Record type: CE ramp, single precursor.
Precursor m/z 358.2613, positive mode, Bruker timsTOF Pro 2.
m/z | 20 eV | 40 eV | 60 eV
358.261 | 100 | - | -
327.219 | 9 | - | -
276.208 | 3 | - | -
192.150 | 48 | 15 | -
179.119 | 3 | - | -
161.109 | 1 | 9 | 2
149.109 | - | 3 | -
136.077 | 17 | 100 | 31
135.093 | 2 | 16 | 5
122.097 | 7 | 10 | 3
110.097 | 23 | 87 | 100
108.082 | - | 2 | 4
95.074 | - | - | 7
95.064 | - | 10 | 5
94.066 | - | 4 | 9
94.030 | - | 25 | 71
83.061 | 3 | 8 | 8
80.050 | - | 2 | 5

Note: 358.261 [C20H32N5O+] is the top peak at low CE, replaced by 110.097 [C7H12N+] once the energy is high.
1. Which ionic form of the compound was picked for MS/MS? [M+H]+
2. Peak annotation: 192.150 C11H18N3+; 136.077 C8H10NO+; 135.093 C8H11N2+; 122.097 C8H12N+; 110.097 C7H12N+; 94.030 C5H4NO+
3. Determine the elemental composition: C20H31N5O
4. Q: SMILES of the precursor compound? CC(C)n1cccc1C(=O)N(C)CC1CCCN(C)C1c1cncn1C
